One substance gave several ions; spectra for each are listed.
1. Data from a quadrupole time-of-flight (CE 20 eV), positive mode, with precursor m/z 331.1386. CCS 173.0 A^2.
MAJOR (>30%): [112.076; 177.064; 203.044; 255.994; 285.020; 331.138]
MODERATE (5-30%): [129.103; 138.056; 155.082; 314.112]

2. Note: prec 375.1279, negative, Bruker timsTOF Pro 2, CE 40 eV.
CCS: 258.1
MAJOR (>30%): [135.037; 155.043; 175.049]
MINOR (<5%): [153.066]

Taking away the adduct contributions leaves 330.1313 from 331.1386 as [M+H]+; 330.1297 from 375.1279 as [M+HCOO]-.
FORMULA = C14H17F3N4O2
FRAGMENTS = from the [M+HCOO]- precursor, 175.049 C7H6F3N2-, 155.043 C7H5F2N2-
SMILES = Cc1cc(NC(=O)NC2CC(CC(N)=O)C2)cnc1C(F)(F)F
NAME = 2-[3-({[5-methyl-6-(trifluoromethyl)pyridin-3-yl]carbamoyl}amino)cyclobutyl]acetamide
